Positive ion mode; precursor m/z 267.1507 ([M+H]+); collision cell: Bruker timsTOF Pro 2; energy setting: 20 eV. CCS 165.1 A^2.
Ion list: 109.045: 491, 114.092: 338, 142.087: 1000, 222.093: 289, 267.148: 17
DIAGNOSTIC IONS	109.045 = fluorobenzyl
FORMULA	C14H19FN2O2
SMILES	CN(C)C(=O)CCCC(=O)NCc1ccc(F)cc1
